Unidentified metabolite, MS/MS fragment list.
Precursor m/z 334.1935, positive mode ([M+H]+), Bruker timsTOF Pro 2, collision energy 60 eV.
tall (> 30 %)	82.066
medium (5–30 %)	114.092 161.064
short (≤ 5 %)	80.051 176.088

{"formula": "C18H24FN3O2", "rdbe": "8", "groups": "amide; methoxy; tertiary amine; benzene ring; indole; pyrrolidine; aryl fluoride", "smiles": "COC1CC(C(=O)NCCc2cn(C)c3cc(F)ccc23)N(C)C1"}
